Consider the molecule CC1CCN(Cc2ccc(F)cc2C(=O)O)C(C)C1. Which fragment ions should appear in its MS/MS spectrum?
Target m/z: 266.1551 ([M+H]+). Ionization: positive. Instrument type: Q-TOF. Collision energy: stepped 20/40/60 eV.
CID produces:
s above 30% of base peak: m/z 153.0353, 266.1560
m 5-30%: m/z 77.0394, 95.0298, 97.0455, 114.1283, 151.0196
w below 5%: m/z 109.0453, 112.1128, 123.0262, 125.0404, 164.0511
CCS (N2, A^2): 156.8
